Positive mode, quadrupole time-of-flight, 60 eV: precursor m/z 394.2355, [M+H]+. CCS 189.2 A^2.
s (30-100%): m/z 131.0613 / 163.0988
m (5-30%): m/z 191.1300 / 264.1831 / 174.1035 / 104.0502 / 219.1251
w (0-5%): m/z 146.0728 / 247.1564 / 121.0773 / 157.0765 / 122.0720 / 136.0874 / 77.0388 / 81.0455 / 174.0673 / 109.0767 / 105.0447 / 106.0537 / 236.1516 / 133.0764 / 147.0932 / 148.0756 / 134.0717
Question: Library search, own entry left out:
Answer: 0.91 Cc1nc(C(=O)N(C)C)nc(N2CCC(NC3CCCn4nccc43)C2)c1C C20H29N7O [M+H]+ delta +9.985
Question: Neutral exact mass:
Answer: 393.2277
Question: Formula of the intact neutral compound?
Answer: C21H27N7O
Question: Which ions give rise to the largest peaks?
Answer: 264.1831 C13H22N5O+; 191.1300 C10H15N4+; 174.1035 C10H12N3+; 163.0988 C8H11N4+; 131.0613 C8H7N2+
Question: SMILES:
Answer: Cc1nc(C(=O)N(C)C)nc(N2CCC(NCc3ccc4[nH]cnc4c3)C2)c1C
